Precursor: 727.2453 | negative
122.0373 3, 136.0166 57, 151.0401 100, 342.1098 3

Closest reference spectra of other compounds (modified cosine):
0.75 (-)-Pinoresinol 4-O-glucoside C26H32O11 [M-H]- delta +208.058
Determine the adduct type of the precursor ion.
[M+HCOO]-
Formula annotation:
C32H42O16
To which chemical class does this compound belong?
Lignan glycosides
What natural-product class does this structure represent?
Shikimates and Phenylpropanoids / Lignans
Name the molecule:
Pinoresinol diglucoside
Canonical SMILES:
COc1cc(C2OCC3C(c4ccc(OC5OC(CO)C(O)C(O)C5O)c(OC)c4)OCC23)ccc1OC1OC(CO)C(O)C(O)C1O
Instrument:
Orbitrap ID-X
Which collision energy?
NCE 60
